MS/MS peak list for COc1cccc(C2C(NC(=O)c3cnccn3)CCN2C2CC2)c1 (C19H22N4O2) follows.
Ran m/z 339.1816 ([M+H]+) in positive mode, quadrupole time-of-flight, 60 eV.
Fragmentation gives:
<p m="79.029" h="100.0"/> "C4H3N2+" / <p m="91.054" h="93.5"/> "C7H7+" / <p m="115.054" h="64.1"/> "C9H7+" / <p m="116.062" h="66.2"/> "C9H8+" / <p m="121.065" h="72.1"/> "C8H9O+" / <p m="127.055" h="61.1"/> "C10H7+" / <p m="128.062" h="58.5"/> "C10H8+" / <p m="144.057" h="94.7"/> "C8H6N3+"
